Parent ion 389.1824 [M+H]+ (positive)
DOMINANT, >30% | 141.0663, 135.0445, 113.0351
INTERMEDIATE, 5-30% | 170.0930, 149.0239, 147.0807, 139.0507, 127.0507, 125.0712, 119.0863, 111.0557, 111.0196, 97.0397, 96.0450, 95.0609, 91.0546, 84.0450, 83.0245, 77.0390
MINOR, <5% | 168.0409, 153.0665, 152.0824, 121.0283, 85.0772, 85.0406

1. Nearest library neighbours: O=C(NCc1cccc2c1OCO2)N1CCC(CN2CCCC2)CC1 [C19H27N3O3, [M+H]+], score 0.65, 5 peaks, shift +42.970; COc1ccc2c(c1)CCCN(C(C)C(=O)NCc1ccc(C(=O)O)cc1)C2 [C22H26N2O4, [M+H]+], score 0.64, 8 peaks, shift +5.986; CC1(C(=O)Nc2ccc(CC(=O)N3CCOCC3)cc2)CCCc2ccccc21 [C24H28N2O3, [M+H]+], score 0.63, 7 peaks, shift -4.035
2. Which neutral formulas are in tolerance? C19H24N4O5 (+1.2 ppm), C14H25ClN8O3 (+3.4 ppm), C13H25N8O4P (+3.8 ppm), C15H20N10O3 (+8.1 ppm), C24H24N2O3 (-9.2 ppm); 99 CHNOPSFCl formulas within 10 ppm
3. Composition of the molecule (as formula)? C19H24N4O5
4. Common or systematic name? N-[2-(1,3-dioxaindan-5-yl)-2-methylpropyl]-3-methyl-2,4-dioxo-1,3,7-triazaspiro[4.4]nonane-7-carboxamide
5. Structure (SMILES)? CN1C(=O)NC2(CCN(C(=O)NCC(C)(C)c3ccc4c(c3)OCO4)C2)C1=O
6. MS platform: Bruker timsTOF Pro 2
7. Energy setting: 60 eV
8. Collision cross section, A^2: 189.3
